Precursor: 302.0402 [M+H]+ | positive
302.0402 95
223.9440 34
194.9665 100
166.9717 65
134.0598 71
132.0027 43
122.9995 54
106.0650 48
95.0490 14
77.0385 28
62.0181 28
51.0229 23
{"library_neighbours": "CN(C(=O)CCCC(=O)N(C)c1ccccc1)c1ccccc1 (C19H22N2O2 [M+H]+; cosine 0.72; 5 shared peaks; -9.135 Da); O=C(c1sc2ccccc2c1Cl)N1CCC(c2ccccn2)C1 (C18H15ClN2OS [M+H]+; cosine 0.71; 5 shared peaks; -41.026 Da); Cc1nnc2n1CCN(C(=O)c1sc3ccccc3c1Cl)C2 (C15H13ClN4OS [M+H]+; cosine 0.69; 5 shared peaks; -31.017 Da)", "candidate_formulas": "C16H12ClNOS (+0.4 ppm), C9H11F4N3S2 (-0.4 ppm), C6H10ClF2N7OS (+1.7 ppm), C12H13FNO3PS (-2.8 ppm); 29 CHNOPSFCl formulas within 5 ppm", "formula": "C16H12ClNOS", "smiles": "CN(C(=O)c1sc2ccccc2c1Cl)c1ccccc1", "instrument": "Orbitrap ID-X, MSn scans merged into one pseudo-MS2", "collision_energy": "NCE 20/30/40/60 merged"}
